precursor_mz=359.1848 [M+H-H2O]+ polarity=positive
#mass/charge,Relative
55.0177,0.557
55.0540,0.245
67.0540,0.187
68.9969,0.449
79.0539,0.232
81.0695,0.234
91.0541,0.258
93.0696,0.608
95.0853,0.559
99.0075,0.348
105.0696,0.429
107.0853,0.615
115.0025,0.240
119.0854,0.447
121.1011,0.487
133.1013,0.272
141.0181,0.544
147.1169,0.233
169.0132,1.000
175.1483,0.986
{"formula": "C21H28O6", "fragments": "175.1483 C13H19+; 169.0132 C7H5O5+; 107.0853 C8H11+", "groups": "carboxylic acid, alcohol", "smiles": "CC12CCC3C(C)(C)C(O)CCC3(C)C1Cc1c(oc(C(=O)O)cc1=O)O2", "instrument": "Orbitrap ID-X", "collision_energy": "NCE 60%"}
